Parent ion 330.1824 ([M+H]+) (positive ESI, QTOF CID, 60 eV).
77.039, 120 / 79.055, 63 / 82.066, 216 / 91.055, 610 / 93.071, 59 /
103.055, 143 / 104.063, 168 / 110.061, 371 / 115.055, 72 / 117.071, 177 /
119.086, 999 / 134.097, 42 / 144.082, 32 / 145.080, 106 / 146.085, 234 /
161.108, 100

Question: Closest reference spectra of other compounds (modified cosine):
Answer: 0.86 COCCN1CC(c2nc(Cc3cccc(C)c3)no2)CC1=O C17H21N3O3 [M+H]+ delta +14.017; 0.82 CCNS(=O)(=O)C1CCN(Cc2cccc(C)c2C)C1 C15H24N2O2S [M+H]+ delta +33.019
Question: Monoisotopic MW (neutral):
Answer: 329.1739
Question: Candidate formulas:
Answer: C16H28NO4P (-1.4 ppm), C18H23N3O3 (+3.6 ppm), C15H27ClF3NO (+5.5 ppm), C15H25ClFN5 (-9.5 ppm); 34 CHNOPSFCl formulas within 10 ppm
Question: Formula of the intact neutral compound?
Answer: C18H23N3O3
Question: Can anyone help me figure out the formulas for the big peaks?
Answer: 146.085 C9H10N2+; 119.086 C9H11+; 117.071 C9H9+; 110.061 C6H8NO+; 104.063 C8H8+; 103.055 C8H7+; 91.055 C7H7+; 82.066 C5H8N+
Question: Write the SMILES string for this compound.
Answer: COCCN1CC(c2nc(Cc3cc(C)ccc3C)no2)CC1=O
